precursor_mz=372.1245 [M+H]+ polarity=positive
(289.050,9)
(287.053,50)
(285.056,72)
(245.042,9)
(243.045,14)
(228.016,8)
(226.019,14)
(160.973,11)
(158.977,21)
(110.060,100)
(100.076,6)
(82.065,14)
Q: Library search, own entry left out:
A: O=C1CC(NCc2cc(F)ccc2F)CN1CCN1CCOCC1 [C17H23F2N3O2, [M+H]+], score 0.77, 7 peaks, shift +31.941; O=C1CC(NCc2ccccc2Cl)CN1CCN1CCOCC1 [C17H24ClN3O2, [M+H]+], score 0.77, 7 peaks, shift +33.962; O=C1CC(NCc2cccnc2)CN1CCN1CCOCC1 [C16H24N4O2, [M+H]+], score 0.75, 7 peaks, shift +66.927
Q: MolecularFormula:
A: C17H23Cl2N3O2
Q: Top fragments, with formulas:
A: 285.056 C13H15Cl2N2O+, 158.977 C7H5Cl2+, 110.060 C6H8NO+
Q: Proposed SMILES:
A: O=C1CC(NCc2cccc(Cl)c2Cl)CN1CCN1CCOCC1
Q: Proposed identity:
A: 4-{[(2,3-dichlorophenyl)methyl]amino}-1-[2-(morpholin-4-yl)ethyl]pyrrolidin-2-one
Q: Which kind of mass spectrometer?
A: Bruker timsTOF Pro 2
Q: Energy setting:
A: 40 eV
Q: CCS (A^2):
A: 179.5
